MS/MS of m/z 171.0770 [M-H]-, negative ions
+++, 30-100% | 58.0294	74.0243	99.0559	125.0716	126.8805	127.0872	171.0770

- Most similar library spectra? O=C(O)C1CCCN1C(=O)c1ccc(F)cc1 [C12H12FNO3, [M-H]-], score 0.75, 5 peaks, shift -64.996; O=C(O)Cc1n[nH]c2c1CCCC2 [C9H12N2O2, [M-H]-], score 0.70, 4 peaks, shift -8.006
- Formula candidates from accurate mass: C7H12N2O3 (-3.0 ppm)
- What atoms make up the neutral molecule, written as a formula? C7H12N2O3
- Determine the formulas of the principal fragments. 127.0872 C6H11N2O-, 99.0559 C4H7N2O-, 74.0243 C2H4NO2-
- Chemical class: Amino acids, peptides, and analogues
- From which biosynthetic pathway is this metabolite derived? Amino acids and Peptides > Small peptides
- Which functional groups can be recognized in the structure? carboxylic acid, amide, secondary amine, pyrrolidine
- Candidate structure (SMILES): C(=O)(NCC(=O)O)C1CCCN1
- Name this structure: H-pro-gly-oh
- Source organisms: Homo sapiens
- Instrument: Orbitrap ID-X
- Energy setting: 30% (normalized)
